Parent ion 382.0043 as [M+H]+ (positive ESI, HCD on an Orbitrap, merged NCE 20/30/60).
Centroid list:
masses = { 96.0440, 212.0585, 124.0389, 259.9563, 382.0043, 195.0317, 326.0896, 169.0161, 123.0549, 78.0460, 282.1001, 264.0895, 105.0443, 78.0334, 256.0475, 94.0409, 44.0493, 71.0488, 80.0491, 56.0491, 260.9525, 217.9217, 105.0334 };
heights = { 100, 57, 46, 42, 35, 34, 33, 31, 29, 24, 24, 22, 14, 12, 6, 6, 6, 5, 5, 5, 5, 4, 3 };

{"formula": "C14H12IN3O2", "smiles": "COc1ccc(C=NNC(=O)c2ccccn2)cc1I"}
